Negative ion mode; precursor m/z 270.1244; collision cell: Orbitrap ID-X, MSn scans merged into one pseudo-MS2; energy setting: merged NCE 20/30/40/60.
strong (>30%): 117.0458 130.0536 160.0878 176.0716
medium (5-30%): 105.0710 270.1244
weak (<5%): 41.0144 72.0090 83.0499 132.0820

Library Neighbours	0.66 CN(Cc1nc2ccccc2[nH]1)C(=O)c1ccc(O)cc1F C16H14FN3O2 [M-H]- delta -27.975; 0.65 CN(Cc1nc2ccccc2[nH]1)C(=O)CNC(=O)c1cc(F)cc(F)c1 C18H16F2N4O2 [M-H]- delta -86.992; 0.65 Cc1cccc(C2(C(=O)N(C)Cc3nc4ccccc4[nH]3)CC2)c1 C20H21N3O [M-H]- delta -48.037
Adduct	[M-H]-
Formula	C15H17N3O2
Smiles	CC1=C(C(=O)N(C)Cc2nc3ccccc3[nH]2)CCO1
